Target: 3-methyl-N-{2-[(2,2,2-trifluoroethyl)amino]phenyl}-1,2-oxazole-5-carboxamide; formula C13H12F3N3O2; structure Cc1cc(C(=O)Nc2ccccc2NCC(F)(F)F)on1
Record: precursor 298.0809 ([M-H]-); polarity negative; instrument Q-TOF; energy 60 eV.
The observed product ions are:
over 30% | 117.0460, 127.0297, 147.0365
5 to 30% | 68.9963, 127.0355, 153.0456
up to 5% | 175.0311
